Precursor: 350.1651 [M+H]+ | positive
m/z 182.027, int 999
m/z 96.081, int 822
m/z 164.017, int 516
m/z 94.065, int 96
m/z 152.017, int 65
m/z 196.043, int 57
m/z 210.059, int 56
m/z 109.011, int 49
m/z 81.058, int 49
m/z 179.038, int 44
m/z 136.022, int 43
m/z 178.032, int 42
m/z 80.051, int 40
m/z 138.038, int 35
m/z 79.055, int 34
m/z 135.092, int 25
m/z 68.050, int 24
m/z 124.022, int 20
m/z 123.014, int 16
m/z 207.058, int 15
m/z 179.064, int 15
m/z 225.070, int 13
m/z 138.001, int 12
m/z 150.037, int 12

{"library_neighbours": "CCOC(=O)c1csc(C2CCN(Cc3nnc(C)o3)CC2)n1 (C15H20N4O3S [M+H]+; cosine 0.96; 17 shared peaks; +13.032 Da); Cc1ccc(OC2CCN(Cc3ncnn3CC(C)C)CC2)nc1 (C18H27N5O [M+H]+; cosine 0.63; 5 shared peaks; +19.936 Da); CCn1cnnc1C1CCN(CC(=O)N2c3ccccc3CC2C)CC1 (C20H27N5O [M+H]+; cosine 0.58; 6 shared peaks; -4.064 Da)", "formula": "C16H23N5O2S", "smiles": "C1CN(Cc2nnc(C)n2C)CCC1c1nc(C(=O)OCC)cs1", "name": "ethyl 2-{1-[(4,5-dimethyl-4H-1,2,4-triazol-3-yl)methyl]piperidin-4-yl}-1,3-thiazole-4-carboxylate", "instrument": "Bruker timsTOF Pro 2", "collision_energy": "60 eV", "ccs": "180.4"}
